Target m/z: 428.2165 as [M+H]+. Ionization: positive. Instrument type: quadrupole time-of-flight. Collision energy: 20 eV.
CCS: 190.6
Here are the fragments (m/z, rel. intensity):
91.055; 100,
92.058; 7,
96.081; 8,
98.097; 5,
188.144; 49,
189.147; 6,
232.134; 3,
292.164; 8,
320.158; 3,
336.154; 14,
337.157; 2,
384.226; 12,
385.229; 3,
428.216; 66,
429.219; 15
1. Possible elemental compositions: C14H28F3N9OS (+0.6 ppm), C21H28F3N3O3 (+2.2 ppm), C17H32F6NO2P (+4.1 ppm); 98 CHNOPSFCl formulas within 10 ppm
2. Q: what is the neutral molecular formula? C21H28F3N3O3
3. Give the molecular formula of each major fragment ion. 384.226 C20H29F3N3O+; 336.154 C14H21F3N3O3+; 292.164 C13H21F3N3O+; 188.144 C13H18N+; 98.097 C6H12N+; 96.081 C6H10N+; 91.055 C7H7+
4. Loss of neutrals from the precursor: CO2 (carbon dioxide) to 384.226; C7H8 (toluene) to 336.154
5. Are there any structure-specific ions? 91.055 = benzyl/tropylium
6. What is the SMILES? O=C(CC(F)(F)F)N1CCN(CC2CCN(C(=O)OCc3ccccc3)CC2)CC1
7. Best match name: benzyl 4-{[4-(3,3,3-trifluoropropanoyl)piperazin-1-yl]methyl}piperidine-1-carboxylate
